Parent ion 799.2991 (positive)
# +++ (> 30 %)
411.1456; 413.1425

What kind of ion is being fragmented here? [2M+Na]+. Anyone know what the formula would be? C21H25ClN2O3. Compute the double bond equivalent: 10. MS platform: Bruker timsTOF Pro 2. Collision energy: 40 eV. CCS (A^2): 264.5.
